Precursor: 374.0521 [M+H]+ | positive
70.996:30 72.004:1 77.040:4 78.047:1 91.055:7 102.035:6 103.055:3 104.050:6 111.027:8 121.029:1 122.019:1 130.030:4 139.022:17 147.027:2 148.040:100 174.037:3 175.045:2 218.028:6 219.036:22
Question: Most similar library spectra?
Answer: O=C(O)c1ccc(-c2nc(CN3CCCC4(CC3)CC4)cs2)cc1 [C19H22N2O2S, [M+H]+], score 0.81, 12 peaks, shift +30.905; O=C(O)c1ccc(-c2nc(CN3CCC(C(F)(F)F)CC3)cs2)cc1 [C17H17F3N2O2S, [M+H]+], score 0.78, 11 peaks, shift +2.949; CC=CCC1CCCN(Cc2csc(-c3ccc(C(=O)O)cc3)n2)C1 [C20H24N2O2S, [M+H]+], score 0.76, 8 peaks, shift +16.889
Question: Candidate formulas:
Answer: C12H21Cl2N3O2S2 (-1.1 ppm), C18H15NO4S2 (+1.5 ppm), C9H19Cl2F2N3O4S (+1.8 ppm); 160 CHNOPSFCl formulas within 10 ppm
Question: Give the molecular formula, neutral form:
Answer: C18H15NO4S2
Question: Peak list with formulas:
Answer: 219.036 C11H9NO2S+, 139.022 C7H7OS+, 111.027 C6H7S+
Question: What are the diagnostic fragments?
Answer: 77.040 = phenyl
Question: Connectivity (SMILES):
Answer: Cc1ccc(S(=O)(=O)Cc2csc(-c3cccc(C(=O)O)c3)n2)cc1
Question: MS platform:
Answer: Bruker timsTOF Pro 2
Question: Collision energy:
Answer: 60 eV
Question: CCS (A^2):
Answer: 188.6
